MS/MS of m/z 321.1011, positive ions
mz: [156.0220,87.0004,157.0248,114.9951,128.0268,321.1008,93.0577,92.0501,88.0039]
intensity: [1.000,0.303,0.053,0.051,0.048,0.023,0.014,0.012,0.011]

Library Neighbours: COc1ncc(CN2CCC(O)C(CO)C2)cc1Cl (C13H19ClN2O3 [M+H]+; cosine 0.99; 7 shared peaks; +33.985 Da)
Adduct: [M+H]+
Formula: C16H17ClN2O3
Smiles: COc1ncc(CN2CC(CO)Oc3ccccc32)cc1Cl
Instrument: Bruker timsTOF Pro 2
Collision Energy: 20/40/60 eV combined
Ccs: 173.5
